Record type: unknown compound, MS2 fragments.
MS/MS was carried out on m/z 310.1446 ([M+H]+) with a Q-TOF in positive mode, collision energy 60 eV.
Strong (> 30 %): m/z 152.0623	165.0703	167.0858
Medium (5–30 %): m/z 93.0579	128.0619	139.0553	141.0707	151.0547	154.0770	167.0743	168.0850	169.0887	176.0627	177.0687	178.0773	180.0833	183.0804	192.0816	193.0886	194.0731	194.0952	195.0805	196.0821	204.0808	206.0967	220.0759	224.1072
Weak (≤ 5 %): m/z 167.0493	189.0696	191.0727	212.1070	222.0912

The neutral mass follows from [M+H]+ as 310.1446 - 1.0073 = 309.1373 Da.
31 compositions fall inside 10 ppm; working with C19H19NO3 (+2.7 ppm; RDBE 11).
Peak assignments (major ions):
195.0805 C14H11O+, loss of C5H9NO2
178.0773 C14H10+, loss of C5H10NO3
177.0687 C14H9+, loss of C5H11NO3
176.0627 C14H8+, loss of C5H12NO3
167.0858 C13H11+, loss of C6H9NO3
165.0703 C13H9+, loss of C6H11NO3
152.0623 C12H8+, loss of C7H12NO3
151.0547 C12H7+, loss of C7H13NO3
139.0553 C11H7+, loss of C8H13NO3
Pieces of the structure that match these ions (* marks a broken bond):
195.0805 *c1cccc(-c2ccc3c(c2)CCO3)c1
Solution: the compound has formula C19H19NO3 and SMILES O=C(Nc1cccc(-c2ccc3c(c2)CCO3)c1)C1CCOC1.
